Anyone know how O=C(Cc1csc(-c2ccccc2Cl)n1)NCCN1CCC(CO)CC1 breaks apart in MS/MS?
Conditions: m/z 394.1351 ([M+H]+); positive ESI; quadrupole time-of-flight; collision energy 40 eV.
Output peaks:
5-30%: 142.124 [C8H16NO+] / 207.999 [C10H7ClNS+] / 235.010 [C11H8ClN2S+] / 235.994 [C11H7ClNOS+] | above 30% of base peak: 279.036 [C13H12ClN2OS+]
